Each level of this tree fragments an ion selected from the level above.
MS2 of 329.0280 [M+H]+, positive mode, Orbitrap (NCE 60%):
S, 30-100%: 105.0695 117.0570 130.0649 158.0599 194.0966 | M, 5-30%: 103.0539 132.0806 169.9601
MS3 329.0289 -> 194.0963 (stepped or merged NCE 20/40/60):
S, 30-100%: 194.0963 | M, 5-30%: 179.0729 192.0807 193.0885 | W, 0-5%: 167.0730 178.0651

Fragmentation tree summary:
C16H14BrN2O+ -(C2H2BrNO)-> C14H12N+
{"formula": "C16H13BrN2O", "smiles": "Cc1ccc(C2C=NN(c3ccc(Br)cc3)C2=O)cc1"}
